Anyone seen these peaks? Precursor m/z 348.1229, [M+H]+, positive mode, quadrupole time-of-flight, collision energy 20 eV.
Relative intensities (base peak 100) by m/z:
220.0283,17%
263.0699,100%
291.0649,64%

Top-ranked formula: C16H18ClN5O2. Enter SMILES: Cc1nc(C(=O)N(C)CC(=O)NC2CC2)nn1-c1ccccc1Cl. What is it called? 2-{1-[1-(2-chlorophenyl)-5-methyl-1H-1,2,4-triazol-3-yl]-N-methylformamido}-N-cyclopropylacetamide.
